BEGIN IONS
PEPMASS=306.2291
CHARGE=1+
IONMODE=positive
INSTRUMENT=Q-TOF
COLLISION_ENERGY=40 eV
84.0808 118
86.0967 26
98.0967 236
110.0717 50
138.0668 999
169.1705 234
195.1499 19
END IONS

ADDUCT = [M+H]+
FORMULA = C16H27N5O
SMILES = Cc1cc(NC(=O)N2CCC(CN3CCCCC3)C2)nn1C
